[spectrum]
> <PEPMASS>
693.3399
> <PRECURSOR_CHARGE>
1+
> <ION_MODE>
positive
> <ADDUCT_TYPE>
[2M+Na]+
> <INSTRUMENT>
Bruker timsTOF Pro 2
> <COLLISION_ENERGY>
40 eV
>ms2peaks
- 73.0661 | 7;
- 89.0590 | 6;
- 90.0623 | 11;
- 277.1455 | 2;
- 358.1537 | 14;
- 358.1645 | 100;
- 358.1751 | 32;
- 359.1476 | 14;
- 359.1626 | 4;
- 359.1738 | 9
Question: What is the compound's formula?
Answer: C19H21N5O
Question: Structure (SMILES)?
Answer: C1(Nc2ncnn3cccc23)CCN(C(=O)c2ccc(C)cc2)CC1
Question: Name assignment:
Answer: 1-(4-methylbenzoyl)-N-{pyrrolo[2,1-f][1,2,4]triazin-4-yl}piperidin-4-amine
